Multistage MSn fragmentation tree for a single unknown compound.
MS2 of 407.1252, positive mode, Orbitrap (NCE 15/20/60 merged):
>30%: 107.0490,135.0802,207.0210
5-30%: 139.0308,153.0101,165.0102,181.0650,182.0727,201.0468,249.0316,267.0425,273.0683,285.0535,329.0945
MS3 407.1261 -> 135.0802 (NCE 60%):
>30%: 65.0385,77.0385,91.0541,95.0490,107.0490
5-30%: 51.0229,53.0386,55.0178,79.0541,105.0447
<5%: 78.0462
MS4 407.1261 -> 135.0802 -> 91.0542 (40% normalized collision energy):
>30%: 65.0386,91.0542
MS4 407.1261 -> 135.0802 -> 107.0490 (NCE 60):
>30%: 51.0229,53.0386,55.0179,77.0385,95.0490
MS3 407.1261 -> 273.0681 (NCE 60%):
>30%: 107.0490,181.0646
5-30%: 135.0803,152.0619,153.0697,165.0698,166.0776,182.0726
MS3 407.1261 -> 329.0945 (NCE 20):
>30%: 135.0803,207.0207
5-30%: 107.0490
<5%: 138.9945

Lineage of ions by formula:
C21H24ClO6+ -(C12H13ClO5)-> C9H11O+ -(C2H4O)-> C7H7+
C21H24ClO6+ -(C12H13ClO5)-> C9H11O+ -(C2H4)-> C7H7O+
C21H24ClO6+ -(C5H10O4)-> C16H14ClO2+
C21H24ClO6+ -(C2H6O3)-> C19H18ClO3+
Adduct	[M+H-H2O]+
Formula	C21H25ClO7
Smiles	OC1(c2ccc(Cl)c(Cc3ccc(OCC)cc3)c2)OC(CO)C(O)C(O)C1O
Name	Dapagliflozin impurity
